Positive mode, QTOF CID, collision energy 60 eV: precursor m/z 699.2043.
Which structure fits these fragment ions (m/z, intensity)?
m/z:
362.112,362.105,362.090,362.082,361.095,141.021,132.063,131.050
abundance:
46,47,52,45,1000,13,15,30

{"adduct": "[2M+Na]+", "formula": "C19H15FN2O3", "rdbe": "13", "smiles": "o1c(CNC(=O)C2CC(=O)Nc3cc(F)ccc32)cc2ccccc12"}
